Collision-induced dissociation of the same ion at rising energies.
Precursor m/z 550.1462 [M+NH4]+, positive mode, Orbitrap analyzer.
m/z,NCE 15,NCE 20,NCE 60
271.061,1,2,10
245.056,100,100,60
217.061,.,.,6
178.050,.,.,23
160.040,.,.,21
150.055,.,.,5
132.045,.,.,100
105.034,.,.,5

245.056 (C12H9N2O4+) rules the low-energy spectrum, and 132.045 (C8H6NO+) rules the high-energy one.
fragments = 271.061 C15H11O5+, 245.056 C12H9N2O4+, 178.050 C9H8NO3+, 160.040 C9H6NO2+, 132.045 C8H6NO+
formula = C27H20N2O10
class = Diphenylethers
name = Dethiosecoemestrin
smiles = COc1ccc(C(=O)OC2C=COC=C3C=C4C(=O)N(C)C(=O)C(=O)N4C32)cc1Oc1cc(C=O)ccc1O
reported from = Aspergillus striatus, Aspergillus foveolatus
